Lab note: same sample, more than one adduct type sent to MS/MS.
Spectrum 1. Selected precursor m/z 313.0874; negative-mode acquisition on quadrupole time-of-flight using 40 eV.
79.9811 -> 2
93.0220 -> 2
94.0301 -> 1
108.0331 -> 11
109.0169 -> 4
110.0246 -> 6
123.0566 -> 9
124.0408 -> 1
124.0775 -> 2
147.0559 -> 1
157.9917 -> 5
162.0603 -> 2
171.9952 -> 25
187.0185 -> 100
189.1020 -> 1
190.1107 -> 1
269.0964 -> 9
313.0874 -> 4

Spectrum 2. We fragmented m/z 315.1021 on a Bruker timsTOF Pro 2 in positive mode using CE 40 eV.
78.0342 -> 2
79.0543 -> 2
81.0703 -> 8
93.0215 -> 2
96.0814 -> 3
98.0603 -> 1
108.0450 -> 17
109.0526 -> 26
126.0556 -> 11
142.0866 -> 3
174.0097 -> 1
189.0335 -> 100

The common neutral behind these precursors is 314.0947 from 313.0874 as [M-H]-; 314.0948 from 315.1021 as [M+H]+.
Formula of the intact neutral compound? C13H18N2O5S. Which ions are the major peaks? from the [M-H]- precursor, 269.0964 C12H17N2O3S-, 187.0185 C6H7N2O3S-, 171.9952 C5H4N2O3S-, 157.9917 C5H4NO3S-. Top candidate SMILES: COc1cncc(S(=O)(=O)NC2CCCC(C(=O)O)C2)c1.
